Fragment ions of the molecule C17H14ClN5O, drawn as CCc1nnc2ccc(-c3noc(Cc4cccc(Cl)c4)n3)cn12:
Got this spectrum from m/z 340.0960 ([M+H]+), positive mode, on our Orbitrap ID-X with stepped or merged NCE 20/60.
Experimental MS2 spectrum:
<moz>340.0957 285.0544 189.0772 188.0931 173.0822 134.0348 133.0507 125.0151 118.0398 106.0398</moz>
<I>100 2 15 3 21 8 9 49 5 5</I>
<label>"C17H15ClN5O+" "" "" "C9H10N5+" "" "" "" "C7H6Cl+" "C6H4N3+" ""</label>
